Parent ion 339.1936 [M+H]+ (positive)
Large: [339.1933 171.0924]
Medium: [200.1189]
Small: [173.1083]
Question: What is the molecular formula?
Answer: C18H22N6O
Question: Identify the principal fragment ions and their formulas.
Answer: 200.1189 C12H14N3+; 171.0924 C11H11N2+
Question: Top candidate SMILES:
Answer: COC1CN(Cc2ccnn2-c2ccccc2C)CC1c1c[nH]nn1
Question: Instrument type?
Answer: Bruker timsTOF Pro 2
Question: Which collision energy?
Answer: 20 eV
Question: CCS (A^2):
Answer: 177.1
